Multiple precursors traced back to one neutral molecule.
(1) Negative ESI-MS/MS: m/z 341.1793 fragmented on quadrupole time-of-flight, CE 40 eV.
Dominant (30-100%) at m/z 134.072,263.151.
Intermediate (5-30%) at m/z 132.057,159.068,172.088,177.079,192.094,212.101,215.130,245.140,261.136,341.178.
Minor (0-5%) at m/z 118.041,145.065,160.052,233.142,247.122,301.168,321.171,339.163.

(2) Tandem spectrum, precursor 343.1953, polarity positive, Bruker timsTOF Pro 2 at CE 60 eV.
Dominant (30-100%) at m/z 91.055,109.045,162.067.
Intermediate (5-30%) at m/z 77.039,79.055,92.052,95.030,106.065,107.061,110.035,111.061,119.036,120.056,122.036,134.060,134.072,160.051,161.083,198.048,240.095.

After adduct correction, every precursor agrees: 342.1866 from 341.1793 as [M-H]-; 342.1880 from 343.1953 as [M+H]+.
formula	C16H24F2N4O2
fragments	from the [M+H]+ precursor, 198.048 C8H6F2N3O+, 120.056 C6H6N3+, 110.035 C4H4N3O+, 109.045 C7H6F+, 91.055 C7H7+
smiles	n1cc(C(=O)NC(C)(CC)CO)c2n1C(C(F)F)CC(C1CC1)N2
